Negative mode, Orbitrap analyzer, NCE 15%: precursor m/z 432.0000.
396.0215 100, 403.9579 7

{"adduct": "[M+Cl]-", "formula": "C16H10ClF6NO2", "smiles": "O=C(Nc1ccc(C(O)(C(F)(F)F)C(F)(F)F)cc1)c1ccccc1Cl"}
